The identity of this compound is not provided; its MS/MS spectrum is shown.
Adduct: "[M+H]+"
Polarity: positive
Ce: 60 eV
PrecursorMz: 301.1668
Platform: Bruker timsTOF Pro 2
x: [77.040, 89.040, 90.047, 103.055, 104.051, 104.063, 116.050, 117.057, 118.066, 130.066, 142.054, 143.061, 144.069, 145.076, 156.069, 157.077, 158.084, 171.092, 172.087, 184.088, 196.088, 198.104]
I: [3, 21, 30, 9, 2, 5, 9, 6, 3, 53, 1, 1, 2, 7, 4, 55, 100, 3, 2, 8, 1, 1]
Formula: C16H20N4O2
Molecular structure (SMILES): COC1CC(C(N)=O)N(Cc2ccc(-n3ccnc3)cc2)C1
